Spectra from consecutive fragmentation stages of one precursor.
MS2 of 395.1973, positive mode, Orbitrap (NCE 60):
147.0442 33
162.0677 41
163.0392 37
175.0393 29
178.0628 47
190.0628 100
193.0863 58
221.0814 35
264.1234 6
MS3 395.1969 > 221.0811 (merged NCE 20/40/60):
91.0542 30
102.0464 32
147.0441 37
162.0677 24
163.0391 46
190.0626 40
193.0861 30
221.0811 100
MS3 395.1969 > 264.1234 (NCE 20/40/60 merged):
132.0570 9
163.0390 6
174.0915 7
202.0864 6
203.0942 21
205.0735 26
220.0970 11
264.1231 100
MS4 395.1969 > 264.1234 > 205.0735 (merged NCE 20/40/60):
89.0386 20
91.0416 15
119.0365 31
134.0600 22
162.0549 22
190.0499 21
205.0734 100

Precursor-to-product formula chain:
C23H27N2O4+ -(C11H14N2)-> C12H13O4+
C23H27N2O4+ -(C9H9N)-> C14H18NO4+ -(C3H7O)-> C11H11NO3+
Adduct: [M+H]+
Formula: C23H26N2O4
Smiles: COc1cc(C=CC(=O)NCCn2c(C)cc3ccccc32)cc(OC)c1OC
Name: TG4-155
